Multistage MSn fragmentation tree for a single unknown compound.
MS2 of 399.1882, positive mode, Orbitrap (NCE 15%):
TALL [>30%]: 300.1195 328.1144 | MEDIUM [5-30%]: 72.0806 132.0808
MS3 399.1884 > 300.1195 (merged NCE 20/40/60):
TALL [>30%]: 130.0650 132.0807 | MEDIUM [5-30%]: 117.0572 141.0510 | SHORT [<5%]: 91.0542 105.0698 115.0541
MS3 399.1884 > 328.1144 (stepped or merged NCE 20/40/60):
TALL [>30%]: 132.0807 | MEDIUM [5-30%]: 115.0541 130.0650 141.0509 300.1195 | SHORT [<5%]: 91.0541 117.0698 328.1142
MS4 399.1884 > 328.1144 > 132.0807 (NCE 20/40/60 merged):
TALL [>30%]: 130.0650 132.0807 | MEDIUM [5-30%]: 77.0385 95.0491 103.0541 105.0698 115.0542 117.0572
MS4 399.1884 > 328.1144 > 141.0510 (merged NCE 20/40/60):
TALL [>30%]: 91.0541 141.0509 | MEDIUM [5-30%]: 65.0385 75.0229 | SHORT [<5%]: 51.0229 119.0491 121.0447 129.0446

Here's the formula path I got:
C23H25F2N2O2+ -(C5H9NO)-> C18H16F2NO+
C23H25F2N2O2+ -(C4H9N)-> C19H16F2NO2+ -(C10H6F2O2)-> C9H10N+
C23H25F2N2O2+ -(C4H9N)-> C19H16F2NO2+ -(C11H9NO2)-> C8H7F2+
ADDUCT: [M+H]+
FORMULA: C23H24F2N2O2
SMILES: c1cccc2c1CN(C(=O)Cc1ccc(C(F)F)cc1)C(C(=O)N1CCCC1)C2
